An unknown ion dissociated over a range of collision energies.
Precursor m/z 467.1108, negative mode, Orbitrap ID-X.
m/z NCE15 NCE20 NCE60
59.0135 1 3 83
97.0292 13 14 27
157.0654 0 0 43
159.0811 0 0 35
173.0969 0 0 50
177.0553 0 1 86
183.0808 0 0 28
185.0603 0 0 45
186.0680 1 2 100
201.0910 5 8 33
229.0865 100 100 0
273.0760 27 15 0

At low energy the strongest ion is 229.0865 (C14H13O3-), but at high energy 186.0680 (C12H10O2-) outgrows it.
So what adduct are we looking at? [M+Cl]-. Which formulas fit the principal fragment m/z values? 273.0760 C15H13O5-; 229.0865 C14H13O3-; 201.0910 C13H13O2-; 186.0680 C12H10O2-; 185.0603 C12H9O2-; 183.0808 C13H11O-; 177.0553 C10H9O3-; 173.0969 C12H13O-. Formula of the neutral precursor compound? C22H24O9. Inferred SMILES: C=C1C(=O)OC2C1C(OC(=O)C(=CC)COC(C)=O)C(O)C(C)=C1C(=O)C3OC3(C)C12. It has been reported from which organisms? Lasiolaena santosii.
